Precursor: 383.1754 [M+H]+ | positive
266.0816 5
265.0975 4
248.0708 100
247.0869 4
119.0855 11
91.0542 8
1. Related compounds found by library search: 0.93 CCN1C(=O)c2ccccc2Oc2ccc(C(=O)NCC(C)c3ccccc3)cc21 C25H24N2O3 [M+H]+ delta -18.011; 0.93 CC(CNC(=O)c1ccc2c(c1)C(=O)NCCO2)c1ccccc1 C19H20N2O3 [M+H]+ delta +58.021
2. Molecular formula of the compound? C25H22N2O2
3. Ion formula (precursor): C25H23N2O2+
4. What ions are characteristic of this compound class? 91.0542 = benzyl/tropylium
5. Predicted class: Organoheterocyclic compounds / Quinolines and derivatives
6. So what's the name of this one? 3-hydroxy-2-phenyl-N-(1-phenylpropyl)quinoline-4-carboxamide
7. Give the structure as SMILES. CCC(NC(=O)c1c(O)c(-c2ccccc2)nc2ccccc12)c1ccccc1
8. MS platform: Orbitrap ID-X
9. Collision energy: NCE 30
